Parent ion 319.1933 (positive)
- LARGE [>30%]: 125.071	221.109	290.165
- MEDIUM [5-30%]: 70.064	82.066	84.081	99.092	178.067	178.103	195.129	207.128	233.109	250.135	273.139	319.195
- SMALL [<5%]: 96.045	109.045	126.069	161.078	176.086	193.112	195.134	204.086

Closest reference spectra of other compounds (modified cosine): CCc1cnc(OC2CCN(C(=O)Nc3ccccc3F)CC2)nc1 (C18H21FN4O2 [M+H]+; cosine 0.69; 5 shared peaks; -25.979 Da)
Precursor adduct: [M+H]+
Molecular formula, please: C17H23FN4O
Note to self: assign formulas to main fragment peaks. 290.165 C16H21FN3O+; 250.135 C13H17FN3O+; 233.109 C13H14FN2O+; 221.109 C12H14FN2O+; 178.103 C11H13FN+; 125.071 C6H9N2O+; 84.081 C5H10N+; 82.066 C5H8N+
Are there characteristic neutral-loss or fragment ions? 84.081 = tetrahydropyridinium (piperidine type), 70.064 = pyrrolinium (proline/pyrrolidine immonium)
Rings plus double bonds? 8
Which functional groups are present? primary amine, secondary amine, urea, benzene ring, piperidine, pyrrolidine, aryl fluoride
Best-matching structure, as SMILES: NC1CN(C(=O)NC2C3CNCC32)CCC1c1ccc(F)cc1
Instrument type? Bruker timsTOF Pro 2
Which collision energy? 20 eV
CCS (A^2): 183.3
